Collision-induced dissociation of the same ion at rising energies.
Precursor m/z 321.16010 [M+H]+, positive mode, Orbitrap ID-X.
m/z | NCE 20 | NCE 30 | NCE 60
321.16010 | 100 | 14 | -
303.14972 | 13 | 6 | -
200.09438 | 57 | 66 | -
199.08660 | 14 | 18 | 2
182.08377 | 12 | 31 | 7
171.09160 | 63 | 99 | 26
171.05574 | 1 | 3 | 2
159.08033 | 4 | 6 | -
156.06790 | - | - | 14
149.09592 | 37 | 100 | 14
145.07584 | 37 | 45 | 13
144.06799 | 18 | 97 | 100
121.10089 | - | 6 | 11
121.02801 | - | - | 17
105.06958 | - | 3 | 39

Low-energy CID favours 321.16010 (C20H21N2O2+), whereas high-energy CID favours 144.06799 (C9H8N2+).
formula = C20H20N2O2
smiles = Cc1ccc(OC(C)C(=O)Nc2cccc3cccnc23)c(C)c1
